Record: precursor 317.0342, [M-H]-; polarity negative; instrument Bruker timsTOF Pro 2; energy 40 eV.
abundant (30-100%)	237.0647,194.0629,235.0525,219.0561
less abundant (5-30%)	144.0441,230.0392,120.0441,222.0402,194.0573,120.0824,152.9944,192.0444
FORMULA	C15H11ClN2O4
SMILES	c1ccc(C(N)=O)cc1C(=O)Nc1ccc(Cl)c(C(=O)O)c1
NAME	5-(3-carbamoylbenzamido)-2-chlorobenzoic acid
